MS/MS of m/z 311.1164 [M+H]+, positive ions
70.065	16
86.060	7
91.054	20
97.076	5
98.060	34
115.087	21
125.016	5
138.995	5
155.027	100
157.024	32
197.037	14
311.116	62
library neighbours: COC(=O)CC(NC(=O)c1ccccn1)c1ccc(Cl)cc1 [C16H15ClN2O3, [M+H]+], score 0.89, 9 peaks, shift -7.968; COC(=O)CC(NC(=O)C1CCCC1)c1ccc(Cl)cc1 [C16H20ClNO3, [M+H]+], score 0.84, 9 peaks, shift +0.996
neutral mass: 310.1084
candidate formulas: C15H19ClN2O3 (+2.3 ppm), C11H12F2N8O (-3.5 ppm), C13H16ClFN6 (-5.7 ppm), C10H19ClF4N2O2 (+6.5 ppm), C9H17F2N6O2P (-8.8 ppm); 45 CHNOPSFCl formulas within 10 ppm
formula: C15H19ClN2O3
precursor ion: C15H20ClN2O3+
diagnostic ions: 125.016 = chlorobenzyl; 91.054 = benzyl/tropylium; 70.065 = pyrrolinium (proline/pyrrolidine immonium)
smiles: COC(=O)CC(NC(=O)C1CCNC1)c1ccc(Cl)cc1
name: methyl (3S)-3-(4-chlorophenyl)-3-[(pyrrolidin-3-yl)formamido]propanoate
instrument: Bruker timsTOF Pro 2
collision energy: 20/40/60 eV combined
ccs: 179.3
